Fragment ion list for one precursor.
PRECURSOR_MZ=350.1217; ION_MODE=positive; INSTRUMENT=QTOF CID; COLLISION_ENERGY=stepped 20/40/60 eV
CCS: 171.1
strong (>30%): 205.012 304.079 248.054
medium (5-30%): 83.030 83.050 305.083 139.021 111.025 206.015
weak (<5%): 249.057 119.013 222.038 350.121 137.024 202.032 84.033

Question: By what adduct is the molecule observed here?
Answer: [M+H]+
Question: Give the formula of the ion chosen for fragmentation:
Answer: C15H19F3NO5+
Question: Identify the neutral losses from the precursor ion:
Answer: C2H6O (ethanol) to 304.079
Question: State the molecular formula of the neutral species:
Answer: C15H18F3NO5
Question: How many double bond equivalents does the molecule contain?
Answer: 6
Question: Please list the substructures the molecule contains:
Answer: ester; amide; phenol; benzene ring; trifluoromethyl
Question: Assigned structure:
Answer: CCOC(=O)C(C)C(C)NC(=O)c1cccc(O)c1OC(F)(F)F
